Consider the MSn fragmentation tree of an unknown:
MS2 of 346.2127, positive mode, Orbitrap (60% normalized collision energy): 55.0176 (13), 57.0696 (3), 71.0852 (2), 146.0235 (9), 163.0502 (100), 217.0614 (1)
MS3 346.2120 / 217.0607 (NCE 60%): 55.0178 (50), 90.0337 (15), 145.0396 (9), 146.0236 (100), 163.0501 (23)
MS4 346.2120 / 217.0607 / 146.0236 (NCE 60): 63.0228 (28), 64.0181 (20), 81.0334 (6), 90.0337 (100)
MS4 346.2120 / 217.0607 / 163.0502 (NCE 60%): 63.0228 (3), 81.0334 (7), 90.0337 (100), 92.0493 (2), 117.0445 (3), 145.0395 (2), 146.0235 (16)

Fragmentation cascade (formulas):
C19H28N3O3+, minus C8H19N gives C11H9N2O3+, minus C3H5NO gives C8H4NO2+
C19H28N3O3+, minus C8H19N gives C11H9N2O3+, minus C3H2O gives C8H7N2O2+
Adduct: [M+H]+
Formula: C19H27N3O3
Smiles: CCCCC(CC)CNC(=O)CCn1c(=O)[nH]c2ccccc2c1=O
